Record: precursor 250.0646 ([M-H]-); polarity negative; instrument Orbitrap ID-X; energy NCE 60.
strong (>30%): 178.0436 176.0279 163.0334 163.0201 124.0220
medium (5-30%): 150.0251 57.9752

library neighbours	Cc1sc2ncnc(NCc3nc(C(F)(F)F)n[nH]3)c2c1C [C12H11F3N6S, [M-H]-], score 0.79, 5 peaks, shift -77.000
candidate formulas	C13H14ClNO2 (+2.3 ppm), C10H15ClFNO3 (-2.3 ppm), C11H13N3O2S (-3.9 ppm), C5H12F3N3O5 (-4.1 ppm); 10 CHNOPSFCl formulas within 5 ppm
formula	C11H13N3O2S
fragments	178.0436 C8H8N3S-, 176.0279 C8H6N3S-, 163.0334 C8H7N2S-, 163.0201 C7H5N3S-, 150.0251 C7H6N2S-
rdbe	7
groups	carboxylic acid; thiophene; pyrimidine
smiles	Cc1sc2ncnc(NC(C)C(=O)O)c2c1C
